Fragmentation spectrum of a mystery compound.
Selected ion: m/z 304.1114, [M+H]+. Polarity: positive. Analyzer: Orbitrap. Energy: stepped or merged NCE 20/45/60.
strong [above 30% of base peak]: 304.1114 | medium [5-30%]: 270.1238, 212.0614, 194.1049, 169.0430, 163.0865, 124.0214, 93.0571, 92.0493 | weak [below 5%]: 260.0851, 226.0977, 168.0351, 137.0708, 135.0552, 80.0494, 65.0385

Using [M+H]+, the arithmetic 304.1114 - 1.0073 gives 303.1041 Da for M.
At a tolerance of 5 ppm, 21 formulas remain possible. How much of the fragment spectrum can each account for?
C15H17N3O2S -0.1 ppm, 100%
C12H15F2N3O4 +3.5 ppm, 62%
C12H18FN3O3S -3.9 ppm, 79%
C10H12F3N7O -4.7 ppm, 61%
Top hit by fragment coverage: C15H17N3O2S [-0.1 ppm, RDBE 9]
Fragment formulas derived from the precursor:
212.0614 C9H12N2O2S+, loss of C6H6N
169.0430 C7H9N2OS+, loss of C8H9NO
163.0865 C9H11N2O+, loss of C6H7NOS
93.0571 C6H7N+, loss of C9H11N2O2S
92.0493 C6H6N+, loss of C9H12N2O2S
Structural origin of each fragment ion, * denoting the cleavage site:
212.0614 *Sc1nc(=O)n(CCO)c2c1CCC2
169.0430 *Sc1nc(=O)n(*)c2c1CCC2
163.0865 *CCn1c2c(c(*)nc1=O)CCC2
93.0571 *Cc1ccncc1
Pretty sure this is O=c1nc(SCc2ccncc2)c2c(n1CCO)CCC2 - formula checks out as C15H17N3O2S.
